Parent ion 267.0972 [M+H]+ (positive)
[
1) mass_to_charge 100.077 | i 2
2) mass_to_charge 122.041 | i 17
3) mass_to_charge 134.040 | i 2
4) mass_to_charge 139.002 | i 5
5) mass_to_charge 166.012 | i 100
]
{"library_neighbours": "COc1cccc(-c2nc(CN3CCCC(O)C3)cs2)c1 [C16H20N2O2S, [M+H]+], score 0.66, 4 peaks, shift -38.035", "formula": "C13H15FN2OS", "fragments": "166.012 C8H5FNS+, 139.002 C7H4FS+, 122.041 C7H5FN+", "smiles": "CC(C)CNC(=O)CSc1ccc(C#N)cc1F", "instrument": "Bruker timsTOF Pro 2", "collision_energy": "40 eV"}
